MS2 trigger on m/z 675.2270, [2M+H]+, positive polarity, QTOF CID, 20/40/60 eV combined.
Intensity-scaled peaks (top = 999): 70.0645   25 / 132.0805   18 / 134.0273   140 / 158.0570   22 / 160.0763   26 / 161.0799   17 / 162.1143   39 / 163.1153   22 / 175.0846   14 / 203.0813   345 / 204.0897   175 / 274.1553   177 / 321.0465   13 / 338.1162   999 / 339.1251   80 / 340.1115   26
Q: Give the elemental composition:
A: C15H19N3O4S
Q: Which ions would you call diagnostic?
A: 70.0645 = pyrrolinium (proline/pyrrolidine immonium)
Q: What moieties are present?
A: imide, aniline nitrogen, sulfonamide, benzene ring, pyrrolidine
Q: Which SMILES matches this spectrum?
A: O=C1CC(c2ccc(NS(=O)(=O)N3CCCC3)cc2)CC(=O)N1
